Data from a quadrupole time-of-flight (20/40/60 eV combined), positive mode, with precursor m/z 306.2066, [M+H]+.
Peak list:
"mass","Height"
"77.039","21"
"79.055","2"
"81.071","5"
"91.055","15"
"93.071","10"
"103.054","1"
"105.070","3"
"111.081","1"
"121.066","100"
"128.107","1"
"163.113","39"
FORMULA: C18H27NO3
SMILES: C(=O)(NCc1ccc(C)cc1OC(C)C)C1CCC(O)CC1
